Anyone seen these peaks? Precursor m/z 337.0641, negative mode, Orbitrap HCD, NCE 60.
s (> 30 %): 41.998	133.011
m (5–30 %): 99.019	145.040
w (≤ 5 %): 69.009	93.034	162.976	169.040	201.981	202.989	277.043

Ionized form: [M-H]-
Neutral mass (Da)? 338.0725
Possible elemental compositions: C15H18ClF3OS (-1.5 ppm), C18H14N2O3S (-3.4 ppm), C14H16ClN4O2P (+4.2 ppm), C11H19F4O3PS (-4.4 ppm); 54 CHNOPSFCl formulas within 5 ppm
Write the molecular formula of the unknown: C18H14N2O3S
Precursor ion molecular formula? C18H13N2O3S-
Identify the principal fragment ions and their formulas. 41.998 CNO-
Tentative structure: COC(=O)Nc1nc(-c2ccccc2)c(C(=O)c2ccccc2)s1
